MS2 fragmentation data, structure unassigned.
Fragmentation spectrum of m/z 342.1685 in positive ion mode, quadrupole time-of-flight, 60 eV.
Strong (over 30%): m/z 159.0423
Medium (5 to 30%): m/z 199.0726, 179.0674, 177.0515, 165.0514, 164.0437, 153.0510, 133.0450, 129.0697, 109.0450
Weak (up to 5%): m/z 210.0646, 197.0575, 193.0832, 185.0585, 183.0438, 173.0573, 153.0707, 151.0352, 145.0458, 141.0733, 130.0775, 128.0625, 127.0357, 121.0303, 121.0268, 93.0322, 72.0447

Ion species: [M+H]+
Name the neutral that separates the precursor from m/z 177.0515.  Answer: C7H16FNO2
Molecular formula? C18H22F3NO2
From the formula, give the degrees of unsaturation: 7
Connectivity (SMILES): C1CCC1C(=O)NCC1(c2cccc(C(F)(F)F)c2)CCOCC1
